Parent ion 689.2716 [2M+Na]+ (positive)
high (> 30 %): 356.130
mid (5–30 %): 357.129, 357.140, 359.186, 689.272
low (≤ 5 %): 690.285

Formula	C16H17F2N5O
Precursor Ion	C32H34F4N10NaO2+
Instrument	Bruker timsTOF Pro 2
Collision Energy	20 eV
Ccs	256.8
